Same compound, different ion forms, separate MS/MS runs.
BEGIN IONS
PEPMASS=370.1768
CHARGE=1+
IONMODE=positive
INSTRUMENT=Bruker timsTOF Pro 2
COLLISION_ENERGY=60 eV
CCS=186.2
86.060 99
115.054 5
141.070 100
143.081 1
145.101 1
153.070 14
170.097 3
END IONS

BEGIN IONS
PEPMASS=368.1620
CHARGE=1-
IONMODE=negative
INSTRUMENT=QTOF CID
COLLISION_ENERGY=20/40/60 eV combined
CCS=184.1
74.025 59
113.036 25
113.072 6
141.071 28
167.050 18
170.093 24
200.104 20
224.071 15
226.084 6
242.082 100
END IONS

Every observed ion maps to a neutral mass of 369.1695 from 370.1768 as [M+H]+, 369.1693 from 368.1620 as [M-H]-.
Formula	C20H23N3O4
Fragments	from the [M-H]- precursor, 200.104 C8H14N3O3-; 170.093 C7H12N3O2-; 167.050 C12H7O-; 141.071 C11H9-; 113.036 C4H5N2O2-
Smiles	CNC(=O)C1COCCN1C(=O)CNC(=O)Cc1cccc2ccccc12
